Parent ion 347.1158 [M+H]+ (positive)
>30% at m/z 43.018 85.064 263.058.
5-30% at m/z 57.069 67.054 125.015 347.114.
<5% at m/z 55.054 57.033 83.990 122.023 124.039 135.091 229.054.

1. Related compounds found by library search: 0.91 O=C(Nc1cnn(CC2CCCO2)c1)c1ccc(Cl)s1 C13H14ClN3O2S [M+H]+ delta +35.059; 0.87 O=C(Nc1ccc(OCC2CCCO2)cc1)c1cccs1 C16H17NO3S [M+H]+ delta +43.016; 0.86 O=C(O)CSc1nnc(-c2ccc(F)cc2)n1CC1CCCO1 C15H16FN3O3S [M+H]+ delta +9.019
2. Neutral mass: 346.1084
3. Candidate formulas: C18H19ClN2O3 (+0.3 ppm), C9H12F6N8 (-1.1 ppm), C14H17F3N4OS (+2.9 ppm); 44 CHNOPSFCl formulas within 5 ppm
4. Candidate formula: C18H19ClN2O3
5. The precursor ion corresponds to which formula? C18H20ClN2O3+
6. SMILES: O=C(NCc1ccc(Cl)cc1)c1ccc(OCC2CCCO2)nc1
7. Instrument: Orbitrap ID-X
8. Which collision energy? NCE 30%
